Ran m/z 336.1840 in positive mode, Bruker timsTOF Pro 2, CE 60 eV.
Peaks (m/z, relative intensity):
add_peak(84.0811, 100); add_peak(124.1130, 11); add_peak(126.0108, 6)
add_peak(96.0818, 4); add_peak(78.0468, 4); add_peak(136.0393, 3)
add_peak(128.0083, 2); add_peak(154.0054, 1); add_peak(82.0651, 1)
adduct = [M+H]+
formula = C18H26ClN3O
smiles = O=C(CCN1CCC(CN2CCCC2)C1)Nc1ccc(Cl)cc1
name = N-(4-chlorophenyl)-3-{3-[(pyrrolidin-1-yl)methyl]pyrrolidin-1-yl}propanamide
